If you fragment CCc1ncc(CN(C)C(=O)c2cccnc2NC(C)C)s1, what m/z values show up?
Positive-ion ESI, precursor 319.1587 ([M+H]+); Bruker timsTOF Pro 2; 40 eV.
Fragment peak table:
#mass|INTENSITY (%)
92.050|3
98.007|3
99.027|2
121.040|24
123.056|4
126.038|78
145.077|100
163.087|29
Ion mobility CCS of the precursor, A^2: 176.3
